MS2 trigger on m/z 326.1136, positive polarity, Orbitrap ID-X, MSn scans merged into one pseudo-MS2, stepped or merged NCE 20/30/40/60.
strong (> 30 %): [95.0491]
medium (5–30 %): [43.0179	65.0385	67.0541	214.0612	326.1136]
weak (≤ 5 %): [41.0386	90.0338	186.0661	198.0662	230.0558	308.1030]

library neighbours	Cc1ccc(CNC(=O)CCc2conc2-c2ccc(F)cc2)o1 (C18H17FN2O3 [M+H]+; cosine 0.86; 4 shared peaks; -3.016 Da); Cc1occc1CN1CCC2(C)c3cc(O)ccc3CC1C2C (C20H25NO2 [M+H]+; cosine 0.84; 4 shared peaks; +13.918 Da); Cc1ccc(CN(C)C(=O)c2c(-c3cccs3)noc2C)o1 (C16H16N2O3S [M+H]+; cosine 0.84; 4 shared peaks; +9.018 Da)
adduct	[M+H]+
neutral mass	325.1063
formula	C17H15N3O4
neutral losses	H2O (water) to 308.1030
smiles	Cc1ccc(CC(=O)Nc2cccc(-n3ccc(C(=O)O)n3)c2)o1
